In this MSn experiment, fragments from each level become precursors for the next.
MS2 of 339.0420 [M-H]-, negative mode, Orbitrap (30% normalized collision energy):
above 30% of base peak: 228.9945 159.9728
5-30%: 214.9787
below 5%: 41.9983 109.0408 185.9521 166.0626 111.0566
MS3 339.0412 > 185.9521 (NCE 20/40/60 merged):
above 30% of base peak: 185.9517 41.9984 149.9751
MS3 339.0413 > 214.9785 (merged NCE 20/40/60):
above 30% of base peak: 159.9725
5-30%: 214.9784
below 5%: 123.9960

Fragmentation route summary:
C14H13Cl2N4O2- -(C7H11N3O)-> C7H2Cl2NO-
C14H13Cl2N4O2- -(C6H8N2O)-> C8H5Cl2N2O-
MolecularFormula:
C14H14Cl2N4O2
Structural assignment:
Cc1noc(C2CN(CC(=O)Nc3ccc(Cl)c(Cl)c3)C2)n1
